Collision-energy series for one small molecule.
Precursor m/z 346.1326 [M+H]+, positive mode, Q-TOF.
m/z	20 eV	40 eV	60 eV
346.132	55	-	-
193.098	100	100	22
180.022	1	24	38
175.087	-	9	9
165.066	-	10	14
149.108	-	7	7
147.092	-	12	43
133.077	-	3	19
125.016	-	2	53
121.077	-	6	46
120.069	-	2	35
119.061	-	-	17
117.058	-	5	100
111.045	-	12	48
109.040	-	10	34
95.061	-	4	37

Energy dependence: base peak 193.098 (C10H13N2O2+) at low CE -> 117.058 (C8H7N+) at high CE.
Fragments: 193.098 C10H13N2O2+; 180.022 C9H7ClNO+; 165.066 C8H9N2O2+; 147.092 C9H11N2+; 133.077 C8H9N2+; 125.016 C7H6Cl+; 121.077 C7H9N2+; 119.061 C7H7N2+
Formula: C18H20ClN3O2
Smiles: Cn1ccnc1C1OCCCC1C(=O)N1Cc2ccc(Cl)cc2C1
Name: 5-chloro-2-[(2R,3R)-2-(1-methyl-1H-imidazol-2-yl)oxane-3-carbonyl]-2,3-dihydro-1H-isoindole
